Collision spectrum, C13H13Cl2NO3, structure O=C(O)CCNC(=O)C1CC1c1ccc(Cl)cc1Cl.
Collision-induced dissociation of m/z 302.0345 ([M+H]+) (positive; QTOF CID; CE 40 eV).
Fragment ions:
114.046,2
143.050,3
149.017,8
150.023,7
177.011,5
178.019,100
CCS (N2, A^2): 166.4
